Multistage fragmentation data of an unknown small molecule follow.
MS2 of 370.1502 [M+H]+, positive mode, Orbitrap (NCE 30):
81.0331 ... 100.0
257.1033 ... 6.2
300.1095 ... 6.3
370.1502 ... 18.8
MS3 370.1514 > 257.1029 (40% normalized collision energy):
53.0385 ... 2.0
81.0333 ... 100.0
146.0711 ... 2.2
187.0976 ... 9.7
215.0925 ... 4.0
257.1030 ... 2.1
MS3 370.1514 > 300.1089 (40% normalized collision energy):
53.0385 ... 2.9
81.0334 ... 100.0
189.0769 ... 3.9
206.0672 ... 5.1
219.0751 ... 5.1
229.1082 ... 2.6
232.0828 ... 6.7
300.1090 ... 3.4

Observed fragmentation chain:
C18H20N5O4+ -(C4H6O)-> C14H14N5O3+
Which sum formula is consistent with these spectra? C18H19N5O4. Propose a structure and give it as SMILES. CC(=O)C(C)n1c(=O)c2c(nc3n(Cc4ccco4)c(C)cn23)n(C)c1=O.
